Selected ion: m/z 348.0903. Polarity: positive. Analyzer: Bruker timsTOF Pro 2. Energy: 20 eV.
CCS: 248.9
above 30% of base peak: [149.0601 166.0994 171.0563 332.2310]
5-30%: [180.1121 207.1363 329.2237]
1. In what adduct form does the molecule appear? [M+H]+
2. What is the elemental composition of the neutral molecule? C17H17NO5S
3. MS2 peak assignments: 149.0601 C9H9O2+
4. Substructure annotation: amide; sulfone; benzene ring
5. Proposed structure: O=S(=O)(CC(=O)Nc1ccccc1)Cc1cccc2c1OCCO2
